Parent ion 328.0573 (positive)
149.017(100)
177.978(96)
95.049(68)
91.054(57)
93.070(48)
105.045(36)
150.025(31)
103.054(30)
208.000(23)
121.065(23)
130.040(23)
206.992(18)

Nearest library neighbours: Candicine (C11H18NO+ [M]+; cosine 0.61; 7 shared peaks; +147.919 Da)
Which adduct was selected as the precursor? [M+H]+
Mass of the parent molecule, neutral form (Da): 327.0500
MolecularFormula: C16H13N3OS2
Precursor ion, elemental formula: C16H14N3OS2+
Main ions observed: 95.049 C6H7O+; 93.070 C7H9+; 91.054 C7H7+
Substructure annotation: thioether; benzene ring; thiazole
Record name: 3-[(2-phenoxyethyl)sulfanyl]-7-thia-2,4,5-triazatricyclo[6.4.0.0,2,6]dodeca-1(12),3,5,8,10-pentaene
Top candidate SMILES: c1ccc(OCCSc2nnc3sc4ccccc4n23)cc1
MS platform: Orbitrap ID-X
CE: NCE 60
